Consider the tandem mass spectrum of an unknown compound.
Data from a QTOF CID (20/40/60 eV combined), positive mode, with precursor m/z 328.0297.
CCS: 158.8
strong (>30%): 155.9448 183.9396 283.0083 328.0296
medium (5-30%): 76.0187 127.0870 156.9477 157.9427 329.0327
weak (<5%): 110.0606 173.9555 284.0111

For [M+H]+ the neutral molecule weighs 328.0297 - 1.0073 = 327.0224.
Elemental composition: C12H14BrN3O3, +1.7 ppm, RDBE 7.
Fragment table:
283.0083 C11H12BrN2O2+, loss of formamide (or NH3 + CO) (CH3NO)
183.9396 C6H3BrNO+, loss of C6H12N2O2
155.9448 C5H3BrN+, loss of C7H12N2O3
127.0870 C6H11N2O+, loss of C6H4BrNO2
76.0187 C5H2N+, loss of C7H13BrN2O3
Fragments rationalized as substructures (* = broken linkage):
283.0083 *C1(O)CCCN(C(=O)c2ncccc2Br)C1
183.9396 *C(=O)c1ncccc1Br
155.9448 *c1ncccc1Br
127.0870 *N1CCCC(*)(C(N)=O)C1
Correct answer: NC(=O)C1(O)CCCN(C(=O)c2ncccc2Br)C1 with formula C12H14BrN3O3
